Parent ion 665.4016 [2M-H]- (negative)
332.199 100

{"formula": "C18H27N3O3", "fragments": "332.199 C18H26N3O3-", "instrument": "Bruker timsTOF Pro 2", "collision_energy": "20/40/60 eV combined", "ccs": "264.1"}
